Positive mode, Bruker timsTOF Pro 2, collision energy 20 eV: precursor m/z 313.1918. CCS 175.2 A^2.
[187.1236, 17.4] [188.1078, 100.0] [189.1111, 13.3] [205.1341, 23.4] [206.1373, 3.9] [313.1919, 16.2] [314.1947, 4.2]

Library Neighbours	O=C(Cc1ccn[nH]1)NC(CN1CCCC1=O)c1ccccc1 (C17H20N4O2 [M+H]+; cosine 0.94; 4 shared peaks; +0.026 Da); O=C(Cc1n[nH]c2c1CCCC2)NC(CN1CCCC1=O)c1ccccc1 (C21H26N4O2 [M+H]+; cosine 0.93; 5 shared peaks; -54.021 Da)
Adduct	[M+H]+
Neutral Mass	312.1838
Formula	C19H24N2O2
Smiles	O=C(CC1C=CCC1)NC(CN1CCCC1=O)c1ccccc1
